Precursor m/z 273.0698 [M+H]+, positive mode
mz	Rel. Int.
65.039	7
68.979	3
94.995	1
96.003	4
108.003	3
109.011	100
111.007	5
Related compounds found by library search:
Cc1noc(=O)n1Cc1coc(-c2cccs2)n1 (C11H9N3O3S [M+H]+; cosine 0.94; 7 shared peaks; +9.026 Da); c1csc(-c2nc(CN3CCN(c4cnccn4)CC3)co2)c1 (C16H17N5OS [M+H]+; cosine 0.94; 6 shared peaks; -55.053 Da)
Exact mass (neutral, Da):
272.0619
Possible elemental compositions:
C14H12N2O2S (+2.1 ppm), C11H10F6O (-3.9 ppm), C8H14F2N2O4S (-6.3 ppm); 39 CHNOPSFCl formulas within 10 ppm
Elemental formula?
C14H12N2O2S
Structure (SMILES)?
Cc1ccn(Cc2coc(-c3cccs3)n2)c(=O)c1
Assigned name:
4-methyl-1-{[2-(thiophen-2-yl)-1,3-oxazol-4-yl]methyl}-1,2-dihydropyridin-2-one
Instrument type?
Bruker timsTOF Pro 2
Which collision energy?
60 eV
CCS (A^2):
157.1
